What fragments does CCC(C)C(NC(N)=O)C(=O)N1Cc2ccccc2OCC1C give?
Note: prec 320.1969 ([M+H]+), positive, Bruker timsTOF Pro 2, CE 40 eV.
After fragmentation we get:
Mass,I (%),annotation
69.071,8,C5H9+
86.097,100,C5H12N+
91.055,3,C7H7+
107.050,3,C7H7O+
119.086,6,C9H11+
129.103,32,C6H13N2O+
147.080,14,C10H11O+
154.122,2,C9H16NO+
164.107,97,C10H14NO+
197.129,4,C10H17N2O2+
Collision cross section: 172.7
